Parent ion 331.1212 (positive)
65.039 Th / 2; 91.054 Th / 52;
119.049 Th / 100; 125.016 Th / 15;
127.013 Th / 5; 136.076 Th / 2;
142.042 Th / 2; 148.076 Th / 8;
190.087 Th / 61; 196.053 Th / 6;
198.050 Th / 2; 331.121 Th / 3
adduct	[M+H]+
candidate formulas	C9H21ClFN6O2P (+0.9 ppm), C18H19ClN2O2 (+1.3 ppm), C17H19N2O3P (+1.8 ppm); 66 CHNOPSFCl formulas within 10 ppm
formula	C18H19ClN2O2
fragments	190.087 C11H12NO2+; 148.076 C9H10NO+; 125.016 C7H6Cl+; 119.049 C8H7O+; 91.054 C7H7+
diagnostic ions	125.016 = chlorobenzyl; 91.054 = benzyl/tropylium
smiles	Cc1cccc(C(=O)NCCC(=O)NCc2ccccc2Cl)c1
instrument	Bruker timsTOF Pro 2
collision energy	20/40/60 eV combined
ccs	183.6
